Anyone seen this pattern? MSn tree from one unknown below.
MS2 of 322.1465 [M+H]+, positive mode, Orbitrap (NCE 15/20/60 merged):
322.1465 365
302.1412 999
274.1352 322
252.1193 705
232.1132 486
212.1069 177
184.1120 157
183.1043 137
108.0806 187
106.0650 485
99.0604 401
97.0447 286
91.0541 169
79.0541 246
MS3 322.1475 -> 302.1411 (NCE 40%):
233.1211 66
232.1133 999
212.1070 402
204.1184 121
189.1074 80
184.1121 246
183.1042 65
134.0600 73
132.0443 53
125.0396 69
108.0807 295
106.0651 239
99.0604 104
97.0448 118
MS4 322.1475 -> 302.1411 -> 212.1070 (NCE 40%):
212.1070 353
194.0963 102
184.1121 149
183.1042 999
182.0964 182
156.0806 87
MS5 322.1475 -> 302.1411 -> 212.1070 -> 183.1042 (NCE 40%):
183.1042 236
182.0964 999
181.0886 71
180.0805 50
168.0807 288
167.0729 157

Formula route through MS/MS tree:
C15H18F2N5O+ -(FH)-> C15H17FN5O+ -(CH3FN4)-> C14H14NO+ -(CHO)-> C13H13N+
Write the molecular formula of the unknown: C15H17F2N5O. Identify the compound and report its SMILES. O=C(Nc1cccc(Cc2nn[nH]n2)c1)C1CCCC(F)(F)C1.
